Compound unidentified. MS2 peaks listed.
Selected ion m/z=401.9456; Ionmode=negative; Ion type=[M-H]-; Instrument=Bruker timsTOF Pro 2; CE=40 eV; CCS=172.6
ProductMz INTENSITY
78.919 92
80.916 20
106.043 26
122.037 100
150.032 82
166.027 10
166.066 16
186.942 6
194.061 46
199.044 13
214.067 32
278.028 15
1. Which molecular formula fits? C14H11BrFNO5S
2. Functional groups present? carboxylic acid, phenol, aniline nitrogen, sulfonamide, benzene ring, aryl fluoride, aryl bromide
3. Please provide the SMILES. Cc1cc(C(=O)O)c(O)c(S(=O)(=O)Nc2ccc(F)cc2Br)c1
4. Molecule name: 3-[(2-bromo-4-fluorophenyl)sulfamoyl]-2-hydroxy-5-methylbenzoic acid
